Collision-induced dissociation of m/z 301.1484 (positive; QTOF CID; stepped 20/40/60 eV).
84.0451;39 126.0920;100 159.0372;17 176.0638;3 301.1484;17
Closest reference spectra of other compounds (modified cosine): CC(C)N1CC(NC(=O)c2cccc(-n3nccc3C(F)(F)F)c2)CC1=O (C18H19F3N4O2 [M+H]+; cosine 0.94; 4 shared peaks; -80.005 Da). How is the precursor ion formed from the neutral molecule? [M+H]+. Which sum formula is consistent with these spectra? C13H18F2N4O2. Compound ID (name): 5-(difluoromethyl)-1-methyl-N-[5-oxo-1-(propan-2-yl)pyrrolidin-3-yl]-1H-pyrazole-3-carboxamide. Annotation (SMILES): CC(C)N1CC(NC(=O)c2cc(C(F)F)n(C)n2)CC1=O.
